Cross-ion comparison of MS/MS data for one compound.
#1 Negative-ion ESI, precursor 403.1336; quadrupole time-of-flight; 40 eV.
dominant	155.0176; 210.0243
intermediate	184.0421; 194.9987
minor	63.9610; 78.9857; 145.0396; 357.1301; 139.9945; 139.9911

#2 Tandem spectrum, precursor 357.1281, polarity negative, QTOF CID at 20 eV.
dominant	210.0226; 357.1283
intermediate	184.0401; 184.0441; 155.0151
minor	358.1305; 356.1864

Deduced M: 358.1354 from 403.1336 as [M+HCOO]-; 358.1354 from 357.1281 as [M-H]-.
Formula: C19H22N2O3S
Determine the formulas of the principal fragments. from the [M+HCOO]- precursor, 210.0243 C9H8NO3S-, 194.9987 C8H5NO3S-, 155.0176 C7H7O2S-, 63.9610 O2S-
Connectivity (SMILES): CS(=O)(=O)c1ccc(CNC(=O)NC2CC(c3ccccc3)C2)cc1
